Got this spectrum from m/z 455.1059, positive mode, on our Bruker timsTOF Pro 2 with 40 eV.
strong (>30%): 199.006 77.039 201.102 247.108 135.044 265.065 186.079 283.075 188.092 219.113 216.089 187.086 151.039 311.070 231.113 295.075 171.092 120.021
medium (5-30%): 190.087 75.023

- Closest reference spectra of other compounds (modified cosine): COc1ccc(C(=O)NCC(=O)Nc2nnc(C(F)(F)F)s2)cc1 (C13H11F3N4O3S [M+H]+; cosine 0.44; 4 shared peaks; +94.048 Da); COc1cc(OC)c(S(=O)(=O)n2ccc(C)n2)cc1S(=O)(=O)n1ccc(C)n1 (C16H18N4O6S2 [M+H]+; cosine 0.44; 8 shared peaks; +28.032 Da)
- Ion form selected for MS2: [M+H]+
- Candidate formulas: C18H22N4O6S2 (+1.2 ppm), C20H23ClN2O6S (+4.6 ppm), C14H24F2O12S (+6.5 ppm), C18H25F2O7PS (-8.9 ppm); 360 CHNOPSFCl formulas within 10 ppm
- Candidate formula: C18H22N4O6S2
- Functional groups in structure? methoxy; benzene ring; pyrazole
- Give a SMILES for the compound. COc1cc(OC)c(S(=O)(=O)n2nc(C)cc2C)cc1S(=O)(=O)n1nc(C)cc1C
